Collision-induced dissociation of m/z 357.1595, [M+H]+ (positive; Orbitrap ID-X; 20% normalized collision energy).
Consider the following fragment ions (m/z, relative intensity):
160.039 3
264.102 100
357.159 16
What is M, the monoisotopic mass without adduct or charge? 356.1525. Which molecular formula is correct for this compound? C23H20N2O2. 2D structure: CC1Cc2cc(C3Nc4ccccc4C(=O)N3c3ccccc3)ccc2O1.
